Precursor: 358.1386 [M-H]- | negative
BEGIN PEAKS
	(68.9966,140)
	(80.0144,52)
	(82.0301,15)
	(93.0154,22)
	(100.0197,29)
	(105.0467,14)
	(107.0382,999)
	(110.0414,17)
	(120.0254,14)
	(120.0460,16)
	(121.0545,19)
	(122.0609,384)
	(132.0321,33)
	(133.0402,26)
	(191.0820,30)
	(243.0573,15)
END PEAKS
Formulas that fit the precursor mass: C16H20F3N3O3 (+0.6 ppm), C13H21F4N3O4 (-2.6 ppm), C14H25F3NO4P (-4.0 ppm), C13H21N5O7 (+5.0 ppm), C11H18F5N7O (-9.5 ppm); 71 CHNOPSFCl formulas within 10 ppm. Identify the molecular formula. C16H20F3N3O3. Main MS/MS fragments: 122.0609 C7H8NO-, 107.0382 C6H5NO-, 68.9966 CF3-. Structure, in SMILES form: C1(NC(=O)c2cc(C)nc(OC)c2)CCC(C(F)(F)F)N(C(C)=O)C1. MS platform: Bruker timsTOF Pro 2. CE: 60 eV. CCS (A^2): 186.0.
